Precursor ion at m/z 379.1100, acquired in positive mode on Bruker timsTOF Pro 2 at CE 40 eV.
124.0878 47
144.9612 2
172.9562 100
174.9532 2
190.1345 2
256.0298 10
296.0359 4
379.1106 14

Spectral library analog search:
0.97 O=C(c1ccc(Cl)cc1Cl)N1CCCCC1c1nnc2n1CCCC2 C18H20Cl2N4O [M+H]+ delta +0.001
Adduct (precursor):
[M+H]+
Formulas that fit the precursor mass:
C21H21ClF2S (+1.8 ppm), C18H20Cl2N4O (+3.5 ppm), C9H15F5N8OS (+4.6 ppm), C16H15F5N2O3 (+6.5 ppm), C18H25ClF2S2 (-7.1 ppm); 155 CHNOPSFCl formulas within 10 ppm
Candidate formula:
C18H20Cl2N4O
Resolved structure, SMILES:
O=C(c1cc(Cl)ccc1Cl)N1CCCCC1c1nnc2n1CCCC2
